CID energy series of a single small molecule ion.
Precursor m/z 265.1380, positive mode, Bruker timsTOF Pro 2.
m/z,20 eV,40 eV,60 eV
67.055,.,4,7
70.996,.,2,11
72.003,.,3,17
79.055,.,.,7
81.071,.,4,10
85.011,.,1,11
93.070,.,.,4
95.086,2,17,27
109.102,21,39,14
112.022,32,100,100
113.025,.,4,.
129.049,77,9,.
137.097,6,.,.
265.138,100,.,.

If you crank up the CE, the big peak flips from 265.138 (C14H21N2OS+) to 112.022 (C5H6NS+).
{"adduct": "[M+H]+", "fragments": "129.049 C5H9N2S+; 112.022 C5H6NS+; 109.102 C8H13+; 95.086 C7H11+", "formula": "C14H20N2OS", "smiles": "Cc1csc(CNC(=O)CC2CC3CCC2C3)n1", "name": "2-{bicyclo[2.2.1]heptan-2-yl}-N-[(4-methyl-1,3-thiazol-2-yl)methyl]acetamide"}
